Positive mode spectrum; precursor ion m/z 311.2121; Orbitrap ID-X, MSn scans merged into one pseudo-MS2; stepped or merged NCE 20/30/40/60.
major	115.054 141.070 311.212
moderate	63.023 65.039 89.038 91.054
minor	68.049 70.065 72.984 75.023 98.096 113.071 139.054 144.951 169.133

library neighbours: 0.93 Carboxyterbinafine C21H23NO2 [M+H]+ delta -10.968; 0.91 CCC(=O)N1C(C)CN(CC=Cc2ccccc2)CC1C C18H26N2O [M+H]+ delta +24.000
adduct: [M+H]+
formula: C20H26N2O
precursor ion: C20H27N2O+
fragments: 141.070 C11H9+; 98.096 C6H12N+; 91.054 C7H7+; 65.039 C5H5+; 63.023 C5H3+
smiles: CC(C)(C)NC(=O)C1CCN(Cc2cccc3ccccc23)C1
name: N-tert-butyl-1-[(naphthalen-1-yl)methyl]pyrrolidine-3-carboxamide
